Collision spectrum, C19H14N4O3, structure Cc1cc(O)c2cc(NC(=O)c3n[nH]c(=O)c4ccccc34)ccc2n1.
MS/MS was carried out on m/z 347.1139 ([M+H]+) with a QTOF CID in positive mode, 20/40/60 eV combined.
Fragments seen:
90.034	6
117.045	3	C7H5N2+
130.063	3
145.040	8	C8H5N2O+
147.056	8	C8H7N2O+
159.057	5	C9H7N2O+
173.035	3	C9H5N2O2+
175.087	29	C10H11N2O+
201.066	100	C11H9N2O2+
347.115	74	C19H15N4O3+
